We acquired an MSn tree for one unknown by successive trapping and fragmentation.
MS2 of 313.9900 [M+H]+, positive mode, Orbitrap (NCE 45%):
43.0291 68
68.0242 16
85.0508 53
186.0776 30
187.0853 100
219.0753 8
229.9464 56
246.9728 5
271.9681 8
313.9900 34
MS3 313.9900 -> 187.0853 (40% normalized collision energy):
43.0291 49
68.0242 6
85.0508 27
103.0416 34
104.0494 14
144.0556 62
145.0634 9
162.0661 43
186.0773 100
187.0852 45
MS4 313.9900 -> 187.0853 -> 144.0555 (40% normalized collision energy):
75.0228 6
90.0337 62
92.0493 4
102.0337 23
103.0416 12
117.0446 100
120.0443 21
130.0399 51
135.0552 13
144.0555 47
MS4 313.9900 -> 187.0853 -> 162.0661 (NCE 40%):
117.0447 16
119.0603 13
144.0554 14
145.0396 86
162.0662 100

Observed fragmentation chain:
C9H9IN5+ -(I)-> C9H9N5+ -(CH3N2)-> C8H6N3+
Suggest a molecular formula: C9H8IN5. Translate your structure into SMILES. Nc1nc(N)nc(-c2ccc(I)cc2)n1. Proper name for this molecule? 6-(4-iodophenyl)-1,3,5-triazine-2,4-diamine.
